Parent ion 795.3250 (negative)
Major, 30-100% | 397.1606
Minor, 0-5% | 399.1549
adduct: [2M-H]-
formula: C22H26N2O3S
instrument: Bruker timsTOF Pro 2
collision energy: stepped 20/40/60 eV
ccs: 273.2
